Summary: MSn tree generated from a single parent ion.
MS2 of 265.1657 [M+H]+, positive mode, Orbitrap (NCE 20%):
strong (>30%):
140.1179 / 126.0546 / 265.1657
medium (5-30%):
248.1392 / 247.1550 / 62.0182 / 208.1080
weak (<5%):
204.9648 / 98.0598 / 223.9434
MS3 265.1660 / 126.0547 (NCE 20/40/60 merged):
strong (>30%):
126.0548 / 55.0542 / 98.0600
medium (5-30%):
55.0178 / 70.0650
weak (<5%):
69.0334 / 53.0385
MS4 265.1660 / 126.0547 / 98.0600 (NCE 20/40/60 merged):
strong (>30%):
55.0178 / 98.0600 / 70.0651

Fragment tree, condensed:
C13H21N4O2+, minus C7H13N3 gives C6H8NO2+, minus CO gives C5H8NO+
FORMULA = C13H20N4O2
SMILES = CC(C)Cn1cc(NC(=O)C2CCNC(=O)C2)cn1
